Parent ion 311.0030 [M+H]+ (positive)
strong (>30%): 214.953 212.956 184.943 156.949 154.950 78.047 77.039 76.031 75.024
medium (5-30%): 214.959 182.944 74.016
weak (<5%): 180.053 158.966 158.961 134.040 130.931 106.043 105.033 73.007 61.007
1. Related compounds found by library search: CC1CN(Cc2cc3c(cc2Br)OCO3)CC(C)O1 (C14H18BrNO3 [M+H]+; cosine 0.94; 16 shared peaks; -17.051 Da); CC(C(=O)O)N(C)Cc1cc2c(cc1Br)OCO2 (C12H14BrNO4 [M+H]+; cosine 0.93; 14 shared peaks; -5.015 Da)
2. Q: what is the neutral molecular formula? C12H11BrN2O3
3. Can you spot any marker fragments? 77.039 = phenyl
4. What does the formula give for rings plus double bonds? 8
5. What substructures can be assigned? urea; benzene ring; aryl bromide; alkyne
6. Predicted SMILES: c1c(CNC(=O)NCC#C)cc(Br)c2c1OCO2
7. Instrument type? Bruker timsTOF Pro 2
8. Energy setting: 60 eV
9. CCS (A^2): 160.4
